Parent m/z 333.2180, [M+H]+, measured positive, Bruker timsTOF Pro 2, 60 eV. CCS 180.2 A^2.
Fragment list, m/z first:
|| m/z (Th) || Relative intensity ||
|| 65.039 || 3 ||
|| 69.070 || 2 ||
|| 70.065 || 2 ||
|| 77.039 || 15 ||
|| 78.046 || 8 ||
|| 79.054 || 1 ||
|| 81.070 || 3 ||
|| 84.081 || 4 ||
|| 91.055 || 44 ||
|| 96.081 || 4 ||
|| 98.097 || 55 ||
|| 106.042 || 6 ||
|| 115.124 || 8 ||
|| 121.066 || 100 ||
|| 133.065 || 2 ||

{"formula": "C19H28N2O3", "smiles": "COc1cccc(CC(=O)N2CCCC(CNC(=O)C(C)C)C2)c1"}
